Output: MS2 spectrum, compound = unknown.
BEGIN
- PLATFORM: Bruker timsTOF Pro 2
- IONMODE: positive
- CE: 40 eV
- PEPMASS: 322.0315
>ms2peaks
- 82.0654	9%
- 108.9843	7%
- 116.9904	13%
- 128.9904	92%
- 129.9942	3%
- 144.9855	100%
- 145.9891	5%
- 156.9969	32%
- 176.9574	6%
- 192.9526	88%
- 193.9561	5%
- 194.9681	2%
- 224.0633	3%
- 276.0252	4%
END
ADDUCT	[M+H]+
FORMULA	C12H13ClFNO4S
GROUPS	carboxylic acid, sulfonamide, benzene ring, pyrrolidine, aryl fluoride, aryl chloride
SMILES	CC1CN(S(=O)(=O)c2c(F)cccc2Cl)CC1C(=O)O
